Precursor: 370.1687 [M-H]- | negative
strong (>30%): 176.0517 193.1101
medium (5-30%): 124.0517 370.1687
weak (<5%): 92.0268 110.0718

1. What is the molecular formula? C19H22FN5O2
2. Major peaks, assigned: 176.0517 C10H7FNO-; 124.0517 C5H6N3O-; 110.0718 C5H8N3-
3. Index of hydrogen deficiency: 11
4. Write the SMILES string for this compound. COc1ccnc(N2CCN(C(=O)NC3CC3c3cccc(F)c3)CC2)n1
5. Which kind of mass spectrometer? Bruker timsTOF Pro 2
6. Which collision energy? stepped 20/40/60 eV
7. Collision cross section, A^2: 193.7
